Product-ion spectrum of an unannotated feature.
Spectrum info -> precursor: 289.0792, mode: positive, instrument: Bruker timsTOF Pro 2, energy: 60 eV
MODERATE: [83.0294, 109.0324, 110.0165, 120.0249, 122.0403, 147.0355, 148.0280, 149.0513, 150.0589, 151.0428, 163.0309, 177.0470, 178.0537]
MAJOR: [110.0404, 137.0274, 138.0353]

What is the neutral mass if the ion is [M+H]+? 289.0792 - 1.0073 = 288.0719 Da.
49 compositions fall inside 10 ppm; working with C15H10F2N2O2 (+3.1 ppm; RDBE 11).
Proposed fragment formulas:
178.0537 C9H7FN2O+, loss of C6H4FO
150.0589 C8H7FN2+, loss of C7H4FO2
149.0513 C8H6FN2+, loss of C7H5FO2
147.0355 C8H4FN2+, loss of C7H7FO2
110.0165 C6H3FO+, loss of C9H8FN2O
83.0294 C5H4F+, loss of C10H7FN2O2
Here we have 7-fluoro-2-[(4-fluorophenoxy)methyl]-3,4-dihydroquinazolin-4-one, C15H10F2N2O2, whose SMILES is C(Oc1ccc(F)cc1)c1nc2cc(F)ccc2c(=O)[nH]1.
